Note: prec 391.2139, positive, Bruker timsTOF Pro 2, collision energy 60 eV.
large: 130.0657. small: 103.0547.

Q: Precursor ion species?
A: [M+H]+
Q: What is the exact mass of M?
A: 390.2056
Q: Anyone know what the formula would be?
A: C23H26N4O2
Q: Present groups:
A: amide; tertiary amine; benzene ring; indole
Q: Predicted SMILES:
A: CCN(CC(=O)Nc1cccc(C(=O)NC2CC2)c1)Cc1ccc2[nH]ccc2c1
